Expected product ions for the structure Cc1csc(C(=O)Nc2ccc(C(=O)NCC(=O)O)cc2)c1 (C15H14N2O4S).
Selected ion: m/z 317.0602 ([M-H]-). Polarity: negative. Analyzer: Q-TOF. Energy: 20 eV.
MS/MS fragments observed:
# MAJOR, 30-100%
216.0493 273.0711 317.0609
# MODERATE, 5-30%
175.0516 187.0514 271.0549
# MINOR, 0-5%
97.0118 118.0296 133.0410 239.0829 246.0603 255.0610
Ion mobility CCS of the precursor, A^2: 188.8
